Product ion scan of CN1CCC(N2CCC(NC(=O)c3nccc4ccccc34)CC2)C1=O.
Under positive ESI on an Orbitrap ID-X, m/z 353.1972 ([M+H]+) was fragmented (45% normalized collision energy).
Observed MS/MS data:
44.050 72 C2H6N+
58.065 112 C3H8N+
83.073 49 C5H9N+
99.092 339 C5H11N2+
110.096 399 C7H12N+
127.087 999 C6H11N2O+
146.060 36 C9H8NO+
155.061 36 C10H7N2+
179.118 39 C10H15N2O+
181.134 214 C10H17N2O+
225.103 74 C14H13N2O+
282.161 51 C17H20N3O+
